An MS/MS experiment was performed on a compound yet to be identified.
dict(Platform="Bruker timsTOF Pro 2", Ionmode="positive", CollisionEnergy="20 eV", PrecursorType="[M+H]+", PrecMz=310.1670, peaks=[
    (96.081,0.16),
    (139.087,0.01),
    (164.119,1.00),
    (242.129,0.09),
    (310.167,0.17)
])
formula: C17H19N5O
smiles: c1ccc(-c2nnc(CN3CCCC3Cn3cccn3)o2)cc1
